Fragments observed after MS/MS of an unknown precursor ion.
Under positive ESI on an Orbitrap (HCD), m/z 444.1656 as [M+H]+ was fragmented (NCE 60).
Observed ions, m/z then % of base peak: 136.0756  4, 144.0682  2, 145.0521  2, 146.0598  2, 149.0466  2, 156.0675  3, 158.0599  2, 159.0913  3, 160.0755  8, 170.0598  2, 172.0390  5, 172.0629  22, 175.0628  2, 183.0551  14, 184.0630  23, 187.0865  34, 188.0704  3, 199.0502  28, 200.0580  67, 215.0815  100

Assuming [M+H]+, subtracting the adduct gives 444.1656 - 1.0073 = 443.1583 Da for the neutral.
The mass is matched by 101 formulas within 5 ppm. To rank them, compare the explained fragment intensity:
C18H22N9O3P 0.0 ppm, 100%
C19H22ClN9O2 -0.4 ppm, 100%
C24H21N5O4 -2.3 ppm, 100%
Fragment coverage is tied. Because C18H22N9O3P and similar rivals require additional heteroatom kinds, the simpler C24H21N5O4 is chosen (-2.3 ppm; RDBE 17).
Annotated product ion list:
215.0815 C12H11N2O2+, loss of C12H11N3O2
200.0580 C11H8N2O2+, loss of C13H14N3O2
199.0502 C11H7N2O2+, loss of C13H15N3O2
187.0865 C11H11N2O+, loss of C13H11N3O3
184.0630 C11H8N2O+, loss of C13H14N3O3
183.0551 C11H7N2O+, loss of C13H15N3O3
172.0390 C10H6NO2+, loss of C14H16N4O2
Structural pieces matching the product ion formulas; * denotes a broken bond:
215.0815 *Cn1nc(-c2ccccc2OC)ccc1=O
200.0580 *n1nc(-c2ccccc2OC)ccc1=O
199.0502 *n1nc(-c2ccccc2OC)ccc1=O
187.0865 *c1ccccc1-c1ccc(=O)n(C)n1
Structure: c1(=O)ccc(-c2ccccc2NC(=O)Cn2nc(-c3ccccc3OC)ccc2=O)nn1C (C24H21N5O4).
Be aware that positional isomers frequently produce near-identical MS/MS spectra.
